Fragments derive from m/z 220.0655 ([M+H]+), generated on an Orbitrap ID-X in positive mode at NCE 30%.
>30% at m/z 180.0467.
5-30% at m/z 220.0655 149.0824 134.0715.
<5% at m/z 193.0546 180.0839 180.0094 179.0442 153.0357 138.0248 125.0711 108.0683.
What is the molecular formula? C9H9N5S
PRECURSOR_FORMULA: C9H10N5S+
Structure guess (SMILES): Cc1cc(C)n2nc(SCC#N)nc2n1
